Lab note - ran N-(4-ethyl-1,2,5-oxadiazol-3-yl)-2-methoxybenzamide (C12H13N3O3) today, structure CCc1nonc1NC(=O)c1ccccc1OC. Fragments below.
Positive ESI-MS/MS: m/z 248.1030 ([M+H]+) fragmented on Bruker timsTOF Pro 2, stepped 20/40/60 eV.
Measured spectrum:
(77.0391, 16) (92.0263, 11) (135.0451, 100)
CCS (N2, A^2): 149.3
